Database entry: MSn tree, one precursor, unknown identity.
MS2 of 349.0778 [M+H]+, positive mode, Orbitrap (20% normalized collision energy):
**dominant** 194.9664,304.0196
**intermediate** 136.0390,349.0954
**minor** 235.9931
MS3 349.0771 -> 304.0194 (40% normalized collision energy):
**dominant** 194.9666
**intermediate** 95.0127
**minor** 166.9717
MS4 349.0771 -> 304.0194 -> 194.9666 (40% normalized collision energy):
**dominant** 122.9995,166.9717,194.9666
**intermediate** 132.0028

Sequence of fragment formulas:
C17H18ClN2O2S+ -(C2H7N)-> C15H11ClNO2S+ -(C6H7NO)-> C9H4ClOS+
What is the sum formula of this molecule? C17H17ClN2O2S
Q: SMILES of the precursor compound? c1ccc2sc(C(=O)NCC(c3ccco3)N(C)C)c(Cl)c2c1
